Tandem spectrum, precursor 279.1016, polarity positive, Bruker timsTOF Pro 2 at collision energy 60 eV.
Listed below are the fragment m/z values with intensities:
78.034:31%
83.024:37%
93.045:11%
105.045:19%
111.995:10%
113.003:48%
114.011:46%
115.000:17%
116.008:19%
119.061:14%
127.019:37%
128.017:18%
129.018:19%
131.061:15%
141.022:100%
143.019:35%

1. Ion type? [M+H]+
2. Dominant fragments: 141.022 C6H6ClN2+, 114.011 C5H5ClN+, 105.045 C6H5N2+, 83.024 C3H3N2O+, 78.034 C5H4N+
3. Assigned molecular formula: C13H15ClN4O
4. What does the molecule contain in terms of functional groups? aniline nitrogen; pyridine; piperidine; aryl chloride
5. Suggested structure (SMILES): Cc1noc(C2CCN(c3ccncc3Cl)CC2)n1
